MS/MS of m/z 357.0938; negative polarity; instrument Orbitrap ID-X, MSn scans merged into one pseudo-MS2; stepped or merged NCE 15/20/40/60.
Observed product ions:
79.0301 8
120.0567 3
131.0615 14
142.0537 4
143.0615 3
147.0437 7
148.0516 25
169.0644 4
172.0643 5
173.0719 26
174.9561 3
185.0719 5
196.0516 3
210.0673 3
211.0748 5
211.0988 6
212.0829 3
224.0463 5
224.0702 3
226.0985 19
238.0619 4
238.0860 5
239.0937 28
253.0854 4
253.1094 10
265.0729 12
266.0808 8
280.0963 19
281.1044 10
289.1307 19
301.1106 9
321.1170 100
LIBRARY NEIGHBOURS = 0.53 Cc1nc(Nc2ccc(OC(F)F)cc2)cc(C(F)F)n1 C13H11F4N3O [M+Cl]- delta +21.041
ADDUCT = [M+Cl]-
NEUTRAL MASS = 322.1241
CANDIDATE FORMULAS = C16H20FN2O2P (-0.8 ppm), C15H16F2N4O2 (+0.8 ppm), C10H19F5N4S (-2.0 ppm), C20H19ClN2 (+2.2 ppm), C12H20ClF5N2 (+2.7 ppm); 26 CHNOPSFCl formulas within 5 ppm
FORMULA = C15H16F2N4O2
PRECURSOR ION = C15H16ClF2N4O2-
FRAGMENTS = 321.1170 C15H15F2N4O2-; 239.0937 C13H11N4O-; 226.0985 C13H12N3O-; 173.0719 C10H9N2O-; 131.0615 C8H7N2-
NEUTRAL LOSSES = ClH (hydrogen chloride) to 321.1170
SMILES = CC(=O)Nc1cc(C(=O)Nc2cnn(C)c2C(F)F)ccc1C
NAME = N-[5-(difluoromethyl)-1-methyl-1H-pyrazol-4-yl]-3-acetamido-4-methylbenzamide
